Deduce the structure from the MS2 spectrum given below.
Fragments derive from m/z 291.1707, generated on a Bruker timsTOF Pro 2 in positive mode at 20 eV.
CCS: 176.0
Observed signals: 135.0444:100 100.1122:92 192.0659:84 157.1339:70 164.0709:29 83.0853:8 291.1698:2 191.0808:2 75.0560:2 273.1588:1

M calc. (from [M+H]+): 291.1707 - 1.0073 = 290.1634 Da
There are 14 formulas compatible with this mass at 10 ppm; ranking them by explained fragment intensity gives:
C16H22N2O3 +1.3 ppm, 97%
C14H24F2N2S +2.1 ppm, 45%
C11H23ClN6O +4.3 ppm, 43%
C10H23N6O2P +4.9 ppm, 43%
C9H19FN8O2 +6.6 ppm, 43%
The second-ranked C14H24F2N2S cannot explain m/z 135.0444, whereas C16H22N2O3 assigns it as C8H7O2+.
C16H22N2O3 explains the most fragment signal, so it is taken as the formula (+1.3 ppm, 7 rings plus double bonds).
Fragment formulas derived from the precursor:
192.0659 C10H10NO3+, loss of C6H13N
164.0709 C9H10NO2+, loss of C7H13NO
157.1339 C8H17N2O+, loss of C8H6O2
135.0444 C8H7O2+, loss of C8H16N2O
100.1122 C6H14N+, loss of C10H9NO3
83.0853 C6H11+, loss of C10H12N2O3
Portions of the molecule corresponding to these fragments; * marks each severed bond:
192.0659 *C(=O)CNC(=O)c1cc(C)ccc1O
164.0709 *CNC(=O)c1cc(C)ccc1O
157.1339 *NCC(=O)NC1CCCCC1
135.0444 *C(=O)c1cc(C)ccc1O
The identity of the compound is c1(O)ccc(C)cc1C(=O)NCC(=O)NC1CCCCC1, formula C16H22N2O3.
